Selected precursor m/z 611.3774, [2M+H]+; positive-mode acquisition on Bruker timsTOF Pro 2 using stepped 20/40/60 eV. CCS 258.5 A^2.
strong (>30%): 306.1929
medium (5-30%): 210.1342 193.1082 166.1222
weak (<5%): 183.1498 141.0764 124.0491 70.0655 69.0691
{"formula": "C15H23N5O2", "name": "N-[(1r,3r)-3-[2-(3-methyl-1H-1,2,4-triazol-5-yl)acetamido]cyclobutyl]cyclopentanecarboxamide", "smiles": "C1C(NC(=O)Cc2nc(C)n[nH]2)CC1NC(=O)C1CCCC1"}
